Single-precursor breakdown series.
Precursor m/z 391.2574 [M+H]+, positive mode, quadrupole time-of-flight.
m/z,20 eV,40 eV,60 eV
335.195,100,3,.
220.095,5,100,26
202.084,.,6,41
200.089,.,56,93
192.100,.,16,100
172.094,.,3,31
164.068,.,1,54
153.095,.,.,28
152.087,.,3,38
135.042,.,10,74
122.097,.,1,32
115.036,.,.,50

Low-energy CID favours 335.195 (C16H26F3N2O2+), whereas high-energy CID favours 192.100 (C9H13F3N+).
Give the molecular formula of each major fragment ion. 335.195 C16H26F3N2O2+, 220.095 C10H13F3NO+, 202.084 C10H11F3N+, 200.089 C10H12F2NO+, 192.100 C9H13F3N+, 172.094 C9H12F2N+, 164.068 C7H9F3N+, 153.095 C9H12FN+
Empirical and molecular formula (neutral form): C20H33F3N2O2
In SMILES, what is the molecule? CC(C)(C)OC1CC(CCNC(=O)N2CCC(C(F)(F)F)C3(CCC3)C2)C1
